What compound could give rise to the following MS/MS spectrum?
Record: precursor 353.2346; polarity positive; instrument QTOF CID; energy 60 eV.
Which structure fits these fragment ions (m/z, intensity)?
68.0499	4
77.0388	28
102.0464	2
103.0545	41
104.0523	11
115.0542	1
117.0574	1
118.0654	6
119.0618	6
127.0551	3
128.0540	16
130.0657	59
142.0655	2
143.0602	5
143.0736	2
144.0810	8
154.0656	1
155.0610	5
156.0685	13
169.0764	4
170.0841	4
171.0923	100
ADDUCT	[M+H]+
NEUTRAL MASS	352.2263
PRECURSOR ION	C21H29N4O+
FRAGMENTS	171.0923 C11H11N2+, 170.0841 C11H10N2+, 156.0685 C10H8N2+, 155.0610 C10H7N2+, 143.0602 C9H7N2+, 119.0618 C7H7N2+, 118.0654 C8H8N+, 77.0388 C6H5+
DIAGNOSTIC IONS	77.0388 = phenyl
FORMULA	C21H28N4O
RDBE	10
GROUPS	amide, tertiary amine, benzene ring, piperidine, pyrazole
SMILES	Cc1nn(-c2ccccc2)cc1CN1CCCC(C(=O)NCC2CC2)C1
